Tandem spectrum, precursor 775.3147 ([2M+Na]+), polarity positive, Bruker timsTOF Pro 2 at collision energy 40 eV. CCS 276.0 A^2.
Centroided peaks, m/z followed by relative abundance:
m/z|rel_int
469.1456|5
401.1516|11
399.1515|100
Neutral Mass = 376.1621
Formula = C20H25FN2O2S
